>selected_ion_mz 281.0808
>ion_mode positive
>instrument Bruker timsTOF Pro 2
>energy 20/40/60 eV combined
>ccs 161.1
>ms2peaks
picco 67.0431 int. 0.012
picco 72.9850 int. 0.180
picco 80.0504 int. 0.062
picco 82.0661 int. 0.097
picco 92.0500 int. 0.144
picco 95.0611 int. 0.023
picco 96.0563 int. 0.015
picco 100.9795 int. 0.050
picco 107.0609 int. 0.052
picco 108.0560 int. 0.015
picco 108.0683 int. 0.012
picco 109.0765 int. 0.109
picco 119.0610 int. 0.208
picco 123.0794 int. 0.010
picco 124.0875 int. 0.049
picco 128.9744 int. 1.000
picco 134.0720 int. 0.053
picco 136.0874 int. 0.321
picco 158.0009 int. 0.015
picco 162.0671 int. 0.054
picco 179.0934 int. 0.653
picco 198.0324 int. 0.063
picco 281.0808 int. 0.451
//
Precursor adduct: [M+H]+. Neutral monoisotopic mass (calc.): 280.0727. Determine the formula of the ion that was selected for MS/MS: C12H14ClN4O2+. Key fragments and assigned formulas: 179.0934 C8H11N4O+; 136.0874 C7H10N3+; 128.9744 C5H2ClO2+; 119.0610 C7H7N2+; 109.0765 C6H9N2+; 92.0500 C6H6N+; 82.0661 C5H8N+; 72.9850 C3H2Cl+. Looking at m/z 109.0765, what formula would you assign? C6H9N2+. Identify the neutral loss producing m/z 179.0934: C4H3ClO. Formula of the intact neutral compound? C12H13ClN4O2. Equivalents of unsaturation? 8. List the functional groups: amide, aniline nitrogen, pyrrolidine, furan, pyrazole, aryl chloride. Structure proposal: Nc1cn[nH]c1C1CCN(C(=O)c2ccc(Cl)o2)C1.
